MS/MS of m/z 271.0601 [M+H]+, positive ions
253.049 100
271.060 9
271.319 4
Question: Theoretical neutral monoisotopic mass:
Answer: 270.0528
Question: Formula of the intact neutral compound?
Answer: C15H10O5
Question: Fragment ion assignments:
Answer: 253.049 C15H9O4+
Question: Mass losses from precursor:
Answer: H2O (water) to 253.049
Question: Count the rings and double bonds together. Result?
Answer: 11
Question: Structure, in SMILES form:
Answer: c12cc(C)cc(O)c1c(=O)c1c(O)cccc1c(=O)o2
Question: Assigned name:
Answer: Alternaphenol B
Question: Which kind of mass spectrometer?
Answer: Orbitrap ID-X
Question: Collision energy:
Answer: NCE 15%
